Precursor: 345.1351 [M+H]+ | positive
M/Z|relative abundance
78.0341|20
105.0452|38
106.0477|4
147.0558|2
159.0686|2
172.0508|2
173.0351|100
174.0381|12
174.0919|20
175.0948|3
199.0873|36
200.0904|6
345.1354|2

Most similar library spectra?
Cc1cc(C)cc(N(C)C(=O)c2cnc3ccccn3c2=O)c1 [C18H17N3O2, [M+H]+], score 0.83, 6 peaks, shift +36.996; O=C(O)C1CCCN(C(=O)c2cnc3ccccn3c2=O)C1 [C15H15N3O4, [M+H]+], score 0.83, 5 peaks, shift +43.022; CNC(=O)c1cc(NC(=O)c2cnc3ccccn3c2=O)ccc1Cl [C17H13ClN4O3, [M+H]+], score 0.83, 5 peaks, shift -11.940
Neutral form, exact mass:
344.1273
Empirical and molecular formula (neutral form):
C20H16N4O2
Determine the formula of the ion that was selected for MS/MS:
C20H17N4O2+
Annotation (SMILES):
CCc1cc(NC(=O)c2cnc3ccccn3c2=O)c2ccccc2n1
MS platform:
Bruker timsTOF Pro 2
Which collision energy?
40 eV
CCS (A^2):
181.0
